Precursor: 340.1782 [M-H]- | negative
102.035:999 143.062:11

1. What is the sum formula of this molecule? C18H23N5O2
2. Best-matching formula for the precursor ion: C18H22N5O2-
3. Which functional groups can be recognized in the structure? nitrile, urea, benzene ring
4. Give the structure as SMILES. C(C)(C)c1noc(CCCNC(=O)N(C)Cc2ccc(C#N)cc2)n1
5. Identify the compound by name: 1-[(4-cyanophenyl)methyl]-1-methyl-3-{3-[3-(propan-2-yl)-1,2,4-oxadiazol-5-yl]propyl}urea
6. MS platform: Bruker timsTOF Pro 2
7. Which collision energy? 60 eV
8. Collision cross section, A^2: 193.4
